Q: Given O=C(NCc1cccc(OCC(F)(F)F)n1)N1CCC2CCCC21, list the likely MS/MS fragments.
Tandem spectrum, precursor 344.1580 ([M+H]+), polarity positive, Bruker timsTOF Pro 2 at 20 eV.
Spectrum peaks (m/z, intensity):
(95.0860;3.2) = C7H11+
(112.1126;40.1) = C7H14N+
(138.0916;34.4) = C8H12NO+
(190.0479;6.6) = C8H7F3NO+
(233.0538;100.0) = C9H8F3N2O2+
(344.1587;51.4) = C16H21F3N3O2+
Ion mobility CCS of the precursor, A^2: 175.2
